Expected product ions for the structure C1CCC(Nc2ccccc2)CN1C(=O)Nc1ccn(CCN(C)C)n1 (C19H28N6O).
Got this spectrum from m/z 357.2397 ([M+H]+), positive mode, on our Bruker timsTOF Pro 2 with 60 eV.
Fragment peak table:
70.0654 9 C4H8N+
72.0808 100 C4H10N+
84.0811 10 C5H10N+
106.0650 2 C7H8N+
CCS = 184.2
